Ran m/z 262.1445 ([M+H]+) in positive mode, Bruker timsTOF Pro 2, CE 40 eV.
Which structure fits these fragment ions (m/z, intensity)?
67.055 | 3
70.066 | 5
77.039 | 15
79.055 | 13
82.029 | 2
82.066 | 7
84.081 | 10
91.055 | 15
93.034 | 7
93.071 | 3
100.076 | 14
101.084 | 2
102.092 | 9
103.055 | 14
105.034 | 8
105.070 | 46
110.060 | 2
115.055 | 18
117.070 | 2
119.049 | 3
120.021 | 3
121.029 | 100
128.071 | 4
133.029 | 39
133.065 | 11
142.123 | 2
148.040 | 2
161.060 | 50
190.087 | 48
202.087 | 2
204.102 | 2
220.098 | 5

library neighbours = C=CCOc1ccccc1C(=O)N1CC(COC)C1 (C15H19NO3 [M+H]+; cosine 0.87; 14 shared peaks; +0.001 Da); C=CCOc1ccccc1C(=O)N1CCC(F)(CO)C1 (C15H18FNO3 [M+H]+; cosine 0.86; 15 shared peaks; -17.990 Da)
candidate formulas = C8H19N7OS (+0.2 ppm), C12H20FNO4 (-1.6 ppm), C15H19NO3 (+2.8 ppm), C10H20ClN5O (+6.1 ppm), C9H20N5O2P (+6.7 ppm); 9 CHNOPSFCl formulas within 10 ppm
formula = C15H19NO3
rdbe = 7
smiles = C=CCOc1ccccc1C(=O)N1CCC(CO)C1
